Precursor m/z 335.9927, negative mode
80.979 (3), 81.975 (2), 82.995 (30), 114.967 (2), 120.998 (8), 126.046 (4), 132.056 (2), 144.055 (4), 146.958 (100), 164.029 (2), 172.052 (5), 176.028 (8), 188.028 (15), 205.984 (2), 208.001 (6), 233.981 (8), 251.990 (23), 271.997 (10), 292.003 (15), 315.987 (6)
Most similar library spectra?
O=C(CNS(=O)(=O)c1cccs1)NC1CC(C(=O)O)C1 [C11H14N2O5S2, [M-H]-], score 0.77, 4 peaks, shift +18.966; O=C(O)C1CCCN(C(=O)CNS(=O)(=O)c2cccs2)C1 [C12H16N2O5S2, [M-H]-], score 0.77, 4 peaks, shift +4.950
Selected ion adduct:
[M-H]-
Computed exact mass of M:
337.0003
Candidate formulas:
C10H9F2N3O4S2 (-0.8 ppm), C9H5F6NO6 (-6.3 ppm), C12H3F3N5O2P (+6.9 ppm), C15H9ClFNO3S (+7.1 ppm); 100 CHNOPSFCl formulas within 10 ppm
What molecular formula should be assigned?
C10H9F2N3O4S2
What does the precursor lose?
FH (hydrogen fluoride) to 315.987, CO2 (carbon dioxide) to 292.003
Key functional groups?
carboxylic acid, sulfonamide, thiophene, pyrazole
Structure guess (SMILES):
Cc1[nH]nc(C(F)F)c1NS(=O)(=O)c1csc(C(=O)O)c1
Instrument:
Bruker timsTOF Pro 2
Collision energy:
20/40/60 eV combined
Collision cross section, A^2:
165.7
